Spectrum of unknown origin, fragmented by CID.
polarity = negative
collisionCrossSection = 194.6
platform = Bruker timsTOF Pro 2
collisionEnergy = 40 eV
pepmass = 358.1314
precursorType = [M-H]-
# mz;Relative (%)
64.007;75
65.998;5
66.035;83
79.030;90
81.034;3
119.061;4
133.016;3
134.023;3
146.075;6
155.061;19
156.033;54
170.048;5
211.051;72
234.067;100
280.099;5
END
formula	C20H17N5O2
smiles	Cn1ncc(C(=O)Nc2ccc(Oc3ccncc3)cc2)c1-n1cccc1
name	1-methyl-N-[4-(pyridin-4-yloxy)phenyl]-5-(1H-pyrrol-1-yl)-1H-pyrazole-4-carboxamide
